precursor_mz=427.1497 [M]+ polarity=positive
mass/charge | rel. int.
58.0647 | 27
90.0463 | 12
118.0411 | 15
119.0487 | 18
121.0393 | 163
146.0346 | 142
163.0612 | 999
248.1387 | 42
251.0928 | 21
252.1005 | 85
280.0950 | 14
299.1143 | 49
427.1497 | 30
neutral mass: 427.1492
formula: C20H21N5O6
rdbe: 13
class: Carboxylic acids and derivatives / Amino acids, peptides, and analogues
smiles: Nc1nc(=O)c2c(CCc3ccc(C(=O)NC(CCC(=O)O)C(=O)O)cc3)c[nH]c2[nH]1
instrument: Orbitrap ID-X
collision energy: NCE 20/30/60 merged
